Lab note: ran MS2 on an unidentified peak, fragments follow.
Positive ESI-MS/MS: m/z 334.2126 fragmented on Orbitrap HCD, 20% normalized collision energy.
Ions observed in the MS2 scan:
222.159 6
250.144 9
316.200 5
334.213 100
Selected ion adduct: [M+H]+. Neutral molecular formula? C18H27N3O3. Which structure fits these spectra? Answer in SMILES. CC(C)c1noc(C23CCCC2CN(CC2(CC(=O)O)CC2)C3)n1.
